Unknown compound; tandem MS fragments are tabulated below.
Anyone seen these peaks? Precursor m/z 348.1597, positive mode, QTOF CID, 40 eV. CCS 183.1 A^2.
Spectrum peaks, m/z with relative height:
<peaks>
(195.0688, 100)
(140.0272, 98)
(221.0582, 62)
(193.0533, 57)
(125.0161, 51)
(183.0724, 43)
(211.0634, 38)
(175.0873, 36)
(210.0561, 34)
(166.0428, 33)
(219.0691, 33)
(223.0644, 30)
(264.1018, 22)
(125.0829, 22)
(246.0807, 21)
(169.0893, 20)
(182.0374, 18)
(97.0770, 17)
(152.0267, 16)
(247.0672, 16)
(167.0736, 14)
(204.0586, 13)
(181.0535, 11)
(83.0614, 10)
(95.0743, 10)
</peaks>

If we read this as [M+H]+, the neutral should be 348.1597 - 1.0073 = 347.1524 Da.
formula_candidates=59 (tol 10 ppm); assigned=C17H22ClN5O; error=+3.3 ppm; rdbe=9
Proposed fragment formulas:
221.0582 C10H10ClN4+, loss of C7H13NO
195.0688 C10H12ClN2+, loss of C7H11N3O
193.0533 C10H10ClN2+, loss of C7H13N3O
140.0272 C7H7ClN+, loss of C10H16N4O
125.0161 C7H6Cl+, loss of C10H17N5O; chlorobenzyl
All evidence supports C17H22ClN5O with the connectivity C1(=O)NCCN(Cc2cn(C(C)(C)C)nn2)C1c1ccccc1Cl.
